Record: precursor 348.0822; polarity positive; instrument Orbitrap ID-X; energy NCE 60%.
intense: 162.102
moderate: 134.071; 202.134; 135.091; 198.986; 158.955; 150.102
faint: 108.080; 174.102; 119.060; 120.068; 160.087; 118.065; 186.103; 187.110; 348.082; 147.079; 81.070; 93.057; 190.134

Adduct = [M+H]+
Formula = C15H18BrN5
Precursor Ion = C15H19BrN5+
Smiles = C1CCc2ncnc(N3CC(Cn4cc(Br)cn4)C3)c2C1
